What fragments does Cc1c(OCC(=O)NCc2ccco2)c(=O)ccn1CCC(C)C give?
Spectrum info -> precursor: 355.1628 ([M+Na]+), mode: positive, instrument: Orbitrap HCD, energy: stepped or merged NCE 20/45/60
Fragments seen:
  355.1624 / 100
  217.1075 / 62
  161.0449 / 21
  202.0837 / 5
  174.0531 / 4
  147.0281 / 2
